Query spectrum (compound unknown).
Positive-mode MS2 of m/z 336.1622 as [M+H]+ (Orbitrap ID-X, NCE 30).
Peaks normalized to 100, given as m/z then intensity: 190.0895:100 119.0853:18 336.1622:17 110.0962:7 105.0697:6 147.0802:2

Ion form [M+H]+; neutral M computed as 336.1622 - 1.0073 = 335.1549.
Even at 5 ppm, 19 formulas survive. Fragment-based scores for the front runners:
C12H26N5O2PS +1.3 ppm, 100%
C18H25NO3S -1.8 ppm, 100%
C16H19F2N5O -2.5 ppm, 100%
C11H22FN7O2S +2.8 ppm, 100%
The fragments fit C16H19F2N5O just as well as C18H25NO3S, but the true formula is C18H25NO3S (-1.8 ppm, RDBE 7).
Subformula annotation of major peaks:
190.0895 C8H16NO2S+, loss of C10H10O
119.0853 C9H11+, loss of C9H15NO3S
110.0962 C7H12N+, loss of C11H14O3S
105.0697 C8H9+, loss of C10H17NO3S
Fragment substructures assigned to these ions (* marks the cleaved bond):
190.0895 *N1C2CCC1CC(S(C)(=O)=O)C2
119.0853 *CCc1ccccc1C
110.0962 *C1CC2CCC(C1)N2*
105.0697 *Cc1ccccc1C
Annotation: Cc1ccccc1CCC(=O)N1C2CCC1CC(S(C)(=O)=O)C2, C18H25NO3S
